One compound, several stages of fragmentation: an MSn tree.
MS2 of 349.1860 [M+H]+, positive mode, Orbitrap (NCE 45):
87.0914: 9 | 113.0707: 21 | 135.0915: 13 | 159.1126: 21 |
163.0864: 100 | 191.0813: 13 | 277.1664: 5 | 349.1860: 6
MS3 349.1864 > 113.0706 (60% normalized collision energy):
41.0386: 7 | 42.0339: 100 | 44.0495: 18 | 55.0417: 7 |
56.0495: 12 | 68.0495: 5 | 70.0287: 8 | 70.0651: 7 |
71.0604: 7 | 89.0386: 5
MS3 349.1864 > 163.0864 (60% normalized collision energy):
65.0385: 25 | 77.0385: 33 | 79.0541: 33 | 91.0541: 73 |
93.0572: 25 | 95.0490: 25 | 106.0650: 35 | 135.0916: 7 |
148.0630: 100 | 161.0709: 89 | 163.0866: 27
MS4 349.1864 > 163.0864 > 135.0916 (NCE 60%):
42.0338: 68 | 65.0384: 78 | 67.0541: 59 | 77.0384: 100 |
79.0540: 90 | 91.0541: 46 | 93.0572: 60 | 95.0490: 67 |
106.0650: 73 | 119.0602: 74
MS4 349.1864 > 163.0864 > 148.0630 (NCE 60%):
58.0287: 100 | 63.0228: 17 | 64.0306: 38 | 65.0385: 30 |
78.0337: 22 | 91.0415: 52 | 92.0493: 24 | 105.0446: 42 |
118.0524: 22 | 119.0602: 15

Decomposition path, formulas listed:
C17H25N4O4+ -(C12H16N2O3)-> C5H9N2O+
C17H25N4O4+ -(C8H14N2O3)-> C9H11N2O+ -(CO)-> C8H11N2+
C17H25N4O4+ -(C8H14N2O3)-> C9H11N2O+ -(CH3)-> C8H8N2O+
1. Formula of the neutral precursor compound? C17H24N4O4
2. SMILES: CCOC(=O)N1CCN(C(=O)C2CCc3nn(C)c(=O)cc3C2)CC1
